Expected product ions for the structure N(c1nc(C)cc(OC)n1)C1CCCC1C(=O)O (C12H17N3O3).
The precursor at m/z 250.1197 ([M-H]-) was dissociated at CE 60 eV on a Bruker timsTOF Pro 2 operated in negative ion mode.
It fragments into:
(81.0449,33) C4H5N2-
(106.0406,1000) C5H4N3-
(123.0433,69)
(138.0676,259) C6H8N3O-
(148.0525,85) C7H6N3O-
Collision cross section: 166.1
